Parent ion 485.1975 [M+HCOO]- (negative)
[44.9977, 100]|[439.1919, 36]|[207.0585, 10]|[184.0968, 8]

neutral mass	440.1994
formula	C22H28N6O2S
neutral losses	CH2O2 (formic acid from the adduct) to 439.1919
rdbe	12
smiles	CSc1ccc(CNC(=O)Cn2nc3c(N4CC(C)CC(C)C4)nccn3c2=O)cc1
instrument	Orbitrap ID-X
collision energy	20% (normalized)
